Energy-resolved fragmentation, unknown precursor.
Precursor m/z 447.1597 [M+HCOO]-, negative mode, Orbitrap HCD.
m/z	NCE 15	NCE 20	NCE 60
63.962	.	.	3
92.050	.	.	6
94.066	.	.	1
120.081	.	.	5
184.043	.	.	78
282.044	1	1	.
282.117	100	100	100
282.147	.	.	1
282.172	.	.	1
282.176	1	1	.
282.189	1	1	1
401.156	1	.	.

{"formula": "C21H26N2O4S", "smiles": "Cc1ccc(C)c(S(=O)(=O)NC2CCCC(OC(=O)Nc3ccccc3)C2)c1"}
